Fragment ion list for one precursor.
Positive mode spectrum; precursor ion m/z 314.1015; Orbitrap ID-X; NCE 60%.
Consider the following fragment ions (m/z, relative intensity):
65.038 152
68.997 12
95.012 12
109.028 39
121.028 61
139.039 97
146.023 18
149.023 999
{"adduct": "[M+H]+", "formula": "C17H15NO5", "smiles": "CCOC(=O)c1ccccc1NC(=O)c1ccc2c(c1)OCO2"}
